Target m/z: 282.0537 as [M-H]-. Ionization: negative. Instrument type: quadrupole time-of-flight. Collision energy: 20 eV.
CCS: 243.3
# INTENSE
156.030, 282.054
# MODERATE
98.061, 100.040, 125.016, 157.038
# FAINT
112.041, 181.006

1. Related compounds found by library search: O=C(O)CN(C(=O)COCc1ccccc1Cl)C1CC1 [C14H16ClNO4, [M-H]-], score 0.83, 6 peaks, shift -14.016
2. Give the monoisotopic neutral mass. 283.0611
3. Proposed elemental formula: C13H14ClNO4
4. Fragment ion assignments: 156.030 C6H6NO4-, 100.040 C4H6NO2-, 98.061 C5H8NO-
5. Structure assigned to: 1-{2-[(2-chlorophenyl)methoxy]acetamido}cyclopropane-1-carboxylic acid
6. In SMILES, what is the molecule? c1cccc(Cl)c1COCC(=O)NC1(C(=O)O)CC1
